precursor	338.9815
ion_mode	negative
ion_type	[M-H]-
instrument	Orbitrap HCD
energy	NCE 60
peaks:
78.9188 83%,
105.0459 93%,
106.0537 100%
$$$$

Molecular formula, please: C13H13BrN2O2S. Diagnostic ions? 78.9188 = bromide. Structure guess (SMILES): Cc1ccc(NS(=O)(=O)Cc2ccc(Br)cc2)nc1.
